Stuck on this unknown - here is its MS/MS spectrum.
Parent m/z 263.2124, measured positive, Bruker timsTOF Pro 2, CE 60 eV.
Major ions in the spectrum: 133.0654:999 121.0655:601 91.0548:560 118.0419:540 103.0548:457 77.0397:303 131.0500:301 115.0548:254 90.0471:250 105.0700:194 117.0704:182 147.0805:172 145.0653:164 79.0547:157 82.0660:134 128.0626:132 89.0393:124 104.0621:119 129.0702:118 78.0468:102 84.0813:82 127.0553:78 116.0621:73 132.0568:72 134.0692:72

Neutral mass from [M+H]+: 263.2124 - 1.0073 = 262.2051 Da.
10 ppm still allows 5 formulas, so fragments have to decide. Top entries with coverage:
C13H27FN2O2 -2.0 ppm, 6%
C16H26N2O +2.3 ppm, 82%
C14H31O2P -4.0 ppm, 0%
C9H23FN8 +8.2 ppm, 17%
For C16H26N2O, m/z 121.0655 corresponds to C8H9O+; C9H23FN8 offers no such fragment.
Since C16H26N2O explains more fragment intensity than any rival, it was chosen (+2.3 ppm, RDBE 5).
Can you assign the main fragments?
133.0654 C9H9O+, loss of C7H18N2
131.0500 C9H7O+, loss of C7H20N2
121.0655 C8H9O+, loss of C8H18N2
118.0419 C8H6O+, loss of C8H21N2
115.0548 C9H7+, loss of C7H20N2O
103.0548 C8H7+, loss of C8H20N2O
91.0548 C7H7+, loss of C9H20N2O; benzyl/tropylium
90.0471 C7H6+, loss of C9H21N2O
77.0397 C6H5+, loss of C10H22N2O; phenyl
Substructures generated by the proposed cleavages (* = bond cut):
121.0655 *C(*)c1ccc(OC)cc1
118.0419 *C(*)c1ccc(OC)cc1
77.0397 *c1ccc(*)cc1
Hit: 1-[4-(4-methoxyphenyl)piperidin-1-yl]-2-methylpropan-2-amine, C16H26N2O, COc1ccc(C2CCN(CC(C)(C)N)CC2)cc1
